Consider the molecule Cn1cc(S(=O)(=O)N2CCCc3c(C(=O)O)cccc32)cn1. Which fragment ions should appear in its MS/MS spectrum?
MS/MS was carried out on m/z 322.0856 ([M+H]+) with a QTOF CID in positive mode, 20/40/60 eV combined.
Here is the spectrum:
strong (30-100%):
177.0787, 176.0713, 130.0656, 304.0756, 132.0812, 131.0727
medium (5-30%):
117.0575, 82.0525
CCS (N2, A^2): 168.3
